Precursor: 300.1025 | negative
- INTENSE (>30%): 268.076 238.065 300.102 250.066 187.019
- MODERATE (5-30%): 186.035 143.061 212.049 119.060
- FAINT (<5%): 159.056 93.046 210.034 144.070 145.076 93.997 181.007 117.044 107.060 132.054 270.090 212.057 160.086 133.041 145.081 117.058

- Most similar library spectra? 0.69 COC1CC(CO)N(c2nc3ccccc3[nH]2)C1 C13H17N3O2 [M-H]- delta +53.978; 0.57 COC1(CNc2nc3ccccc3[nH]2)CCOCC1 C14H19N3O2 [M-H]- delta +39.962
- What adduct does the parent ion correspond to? [M-H]-
- Which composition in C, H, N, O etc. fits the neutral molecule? C12H19N3O4S
- Which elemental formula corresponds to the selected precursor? C12H18N3O4S-
- Which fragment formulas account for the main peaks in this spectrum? 268.076 C11H14N3O3S-; 250.066 C11H12N3O2S-; 238.065 C10H12N3O2S-; 186.035 C6H8N3O2S-; 143.061 C9H7N2-
- Annotation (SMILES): CNS(=O)(=O)c1ccc(N2CC(OC)CC2CO)nc1
- MS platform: Bruker timsTOF Pro 2
- Energy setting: stepped 20/40/60 eV
- Collision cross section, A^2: 175.4
